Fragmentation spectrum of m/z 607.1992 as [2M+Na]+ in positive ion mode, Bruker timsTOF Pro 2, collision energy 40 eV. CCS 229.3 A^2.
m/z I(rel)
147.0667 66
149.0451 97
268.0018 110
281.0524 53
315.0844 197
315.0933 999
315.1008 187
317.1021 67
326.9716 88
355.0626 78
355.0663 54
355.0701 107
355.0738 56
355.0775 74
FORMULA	C15H17FN2OS
FRAGMENTS	315.0933 C15H17FN2NaOS+
RDBE	8
